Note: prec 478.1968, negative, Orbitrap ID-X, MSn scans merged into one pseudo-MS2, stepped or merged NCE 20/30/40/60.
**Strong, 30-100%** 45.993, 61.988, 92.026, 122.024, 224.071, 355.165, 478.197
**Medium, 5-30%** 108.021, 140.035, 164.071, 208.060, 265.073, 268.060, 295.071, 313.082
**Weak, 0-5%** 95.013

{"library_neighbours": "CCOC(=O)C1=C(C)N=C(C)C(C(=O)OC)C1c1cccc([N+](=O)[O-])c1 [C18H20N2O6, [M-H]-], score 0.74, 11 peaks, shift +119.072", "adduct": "[M-H]-", "candidate_formulas": "C19H40ClFNO5PS (+0.7 ppm), C19H34N3O9P (+1.7 ppm), C30H29N3OS (+2.0 ppm), C23H39Cl2NO3S (+2.7 ppm), C26H29N3O6 (-3.3 ppm); 113 CHNOPSFCl formulas within 5 ppm", "formula": "C26H29N3O6", "fragments": "355.165 C20H23N2O4-; 313.082 C16H13N2O5-; 224.071 C14H10NO2-; 122.024 C6H4NO2-; 45.993 NO2-", "class": "Hydropyridines", "name": "Nicardipine", "smiles": "COC(=O)C1=C(C)NC(C)=C(C(=O)OCCN(C)Cc2ccccc2)C1c1cccc([N+](=O)[O-])c1"}
